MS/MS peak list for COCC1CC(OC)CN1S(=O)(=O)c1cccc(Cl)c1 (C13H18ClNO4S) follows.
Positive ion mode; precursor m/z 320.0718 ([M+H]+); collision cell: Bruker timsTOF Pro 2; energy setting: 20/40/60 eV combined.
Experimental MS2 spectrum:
strong (>30%): 111.000 113.084 256.020 288.046
medium (5-30%): 68.050 75.023 80.050 82.066 83.073 97.065 98.061 112.076 128.071 139.007 174.962 203.989 320.072
weak (<5%): 74.016 100.076 158.968
CCS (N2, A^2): 162.4
